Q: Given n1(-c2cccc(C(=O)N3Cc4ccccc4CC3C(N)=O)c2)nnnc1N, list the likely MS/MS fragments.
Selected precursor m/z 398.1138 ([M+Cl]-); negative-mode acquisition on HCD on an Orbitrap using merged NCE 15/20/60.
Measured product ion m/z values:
30-100%: 319.1197
5-30%: 398.1136 / 362.1366 [C18H16N7O2-] / 302.0928 / 276.1133 / 142.0404 / 117.0452 / 116.0374
0-5%: 274.0976 / 160.0509 / 145.0401 [C8H5N2O-]
